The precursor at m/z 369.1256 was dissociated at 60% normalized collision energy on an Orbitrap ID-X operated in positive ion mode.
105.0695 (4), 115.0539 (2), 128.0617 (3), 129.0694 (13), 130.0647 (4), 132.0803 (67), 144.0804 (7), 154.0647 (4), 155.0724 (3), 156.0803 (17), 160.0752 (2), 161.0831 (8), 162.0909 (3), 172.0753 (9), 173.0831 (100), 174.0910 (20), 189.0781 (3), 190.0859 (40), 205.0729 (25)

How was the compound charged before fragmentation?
[M+H]+
MolecularFormula:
C20H20N2O3S
Give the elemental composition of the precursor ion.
C20H21N2O3S+
Write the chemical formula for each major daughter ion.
174.0910 C11H12NO+; 173.0831 C11H11NO+; 172.0753 C11H10NO+; 156.0803 C11H10N+; 132.0803 C9H10N+
Determine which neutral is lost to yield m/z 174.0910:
C9H9NO2S
Structure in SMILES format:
Cc1cc(=O)[nH]c2c(C)cc(S(=O)(=O)N3CCc4ccccc4C3)cc12
